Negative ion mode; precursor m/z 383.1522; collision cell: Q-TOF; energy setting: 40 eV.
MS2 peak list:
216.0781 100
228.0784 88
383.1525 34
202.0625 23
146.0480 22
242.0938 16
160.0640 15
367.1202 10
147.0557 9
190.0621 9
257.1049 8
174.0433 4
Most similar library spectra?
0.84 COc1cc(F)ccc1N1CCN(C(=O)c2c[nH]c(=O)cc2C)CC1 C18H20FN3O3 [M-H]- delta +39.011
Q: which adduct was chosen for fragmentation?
[M-H]-
Assigned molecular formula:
C20H21FN4O3
Label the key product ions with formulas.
242.0938 C13H12N3O2-, 228.0784 C12H10N3O2-, 216.0781 C11H10N3O2-, 202.0625 C10H8N3O2-, 146.0480 C8H6N2O-
Which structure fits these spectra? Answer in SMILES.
COc1cc(F)ccc1N1CCN(C(=O)c2ccc3[nH]c(=O)n(C)c3c2)CC1
